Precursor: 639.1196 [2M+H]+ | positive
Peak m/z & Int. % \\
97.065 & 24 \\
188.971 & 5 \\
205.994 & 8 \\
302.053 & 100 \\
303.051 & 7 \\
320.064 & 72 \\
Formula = C12H17NO5S2
Rdbe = 5
Smiles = O=S(C)(=O)c1ccc(C(=O)NCC(CCC)C(=O)O)s1
Instrument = Bruker timsTOF Pro 2
Collision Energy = stepped 20/40/60 eV
Ccs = 232.6
